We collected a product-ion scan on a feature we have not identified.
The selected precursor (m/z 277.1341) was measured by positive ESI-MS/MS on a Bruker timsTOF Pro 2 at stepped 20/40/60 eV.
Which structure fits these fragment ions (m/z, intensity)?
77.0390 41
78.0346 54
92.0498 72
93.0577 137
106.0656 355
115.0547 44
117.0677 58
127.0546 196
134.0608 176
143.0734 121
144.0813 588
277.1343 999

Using [M+H]+, the arithmetic 277.1341 - 1.0073 gives 276.1268 Da for M.
Mass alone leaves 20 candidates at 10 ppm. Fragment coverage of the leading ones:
C18H16N2O +2.0 ppm, 97%
C15H17FN2O2 -2.1 ppm, 97%
C8H14F2N8O +3.5 ppm, 97%
C8H17FN8S -4.6 ppm, 87%
C11H13FN8 +7.6 ppm, 87%
Result: C18H16N2O (+2.0 ppm, RDBE 12). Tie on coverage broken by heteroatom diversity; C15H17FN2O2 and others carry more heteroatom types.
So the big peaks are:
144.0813 C10H10N+, loss of C8H7NO
143.0734 C10H9N+, loss of C8H8NO
134.0608 C8H8NO+, loss of C10H9N
127.0546 C10H7+, loss of C8H10N2O
106.0656 C7H8N+, loss of C11H9NO
93.0577 C6H7N+, loss of C12H10NO
92.0498 C6H6N+, loss of C12H11NO
Formula C18H16N2O - structure O=C(CCc1cccnc1)Nc1cccc2ccccc12.
